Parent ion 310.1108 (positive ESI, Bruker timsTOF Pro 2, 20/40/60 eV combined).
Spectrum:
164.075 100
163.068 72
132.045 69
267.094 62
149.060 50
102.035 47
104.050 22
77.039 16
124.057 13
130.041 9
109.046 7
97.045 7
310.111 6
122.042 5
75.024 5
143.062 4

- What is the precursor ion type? [M+H]+
- Formula: C16H12FN5O
- Give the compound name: 2-{[1-(2-fluoro-5-methylphenyl)-1H-1,2,3,4-tetrazol-5-yl]methoxy}benzonitrile
- Identify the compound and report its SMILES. Cc1ccc(F)c(-n2nnnc2COc2ccccc2C#N)c1
